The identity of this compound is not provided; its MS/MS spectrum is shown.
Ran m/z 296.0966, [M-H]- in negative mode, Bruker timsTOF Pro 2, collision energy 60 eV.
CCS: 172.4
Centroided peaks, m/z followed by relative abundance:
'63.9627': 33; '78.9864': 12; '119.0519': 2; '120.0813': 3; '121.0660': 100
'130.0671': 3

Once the [M-H]- adduct is accounted for, M = 296.0966 + 1.0073 = 297.1039 Da.
Candidates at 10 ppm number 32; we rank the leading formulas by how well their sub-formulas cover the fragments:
C14H19NO4S +1.3 ppm, 100%
C11H20FNO5S -2.5 ppm, 100%
C8H20N5O3PS +4.8 ppm, 100%
C12H18F3NO2S +9.6 ppm, 100%
Candidate C14H19NO4S preferred (+1.3 ppm, RDBE 6); candidates such as C11H20FNO5S achieve the same coverage only with more heteroatom kinds.
Here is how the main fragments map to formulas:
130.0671 C9H8N-, loss of C5H10O4S
121.0660 C8H9O-, loss of C6H9NO3S
120.0813 C8H10N-, loss of C6H8O4S
78.9864 CH3O2S-, loss of C13H15NO2
63.9627 O2S-, loss of C14H18NO2
Fragments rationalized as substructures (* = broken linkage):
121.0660 *Oc1ccc(C)cc1C
Hence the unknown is Cc1ccc(OCC(=O)NC2CCS(=O)(=O)C2)c(C)c1, corresponding to C14H19NO4S.
A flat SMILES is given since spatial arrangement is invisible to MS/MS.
